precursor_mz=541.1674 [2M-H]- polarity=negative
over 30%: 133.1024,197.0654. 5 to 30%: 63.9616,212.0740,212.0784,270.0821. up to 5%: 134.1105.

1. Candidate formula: C12H17NO4S
2. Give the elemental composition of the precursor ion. C24H33N2O8S2-
3. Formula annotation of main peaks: 270.0821 C12H16NO4S-, 212.0740 C10H14NO2S-, 197.0654 C10H13O2S-, 133.1024 C10H13-, 63.9616 O2S-
4. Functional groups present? carboxylic acid, sulfonamide, benzene ring
5. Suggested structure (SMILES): Cc1cc(C)c(C)c(S(=O)(=O)NCC(=O)O)c1C
6. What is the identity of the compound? 2-(2,3,5,6-tetramethylbenzenesulfonamido)acetic acid
7. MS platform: Bruker timsTOF Pro 2
8. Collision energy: 60 eV
9. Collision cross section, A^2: 215.8
